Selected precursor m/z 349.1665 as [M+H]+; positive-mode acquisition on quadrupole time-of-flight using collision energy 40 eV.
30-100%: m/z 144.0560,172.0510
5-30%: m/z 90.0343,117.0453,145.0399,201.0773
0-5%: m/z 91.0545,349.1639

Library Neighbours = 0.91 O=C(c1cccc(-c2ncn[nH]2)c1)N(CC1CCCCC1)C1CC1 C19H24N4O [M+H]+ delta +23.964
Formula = C20H20N4O2
Fragments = 201.0773 C10H9N4O+, 172.0510 C9H6N3O+, 144.0560 C8H6N3+, 90.0343 C6H4N+
Groups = amide, alcohol, benzene ring, pyrrolidine
Smiles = O=C(c1cccc(-n2cncn2)c1)N1CCC(CO)(c2ccccc2)C1
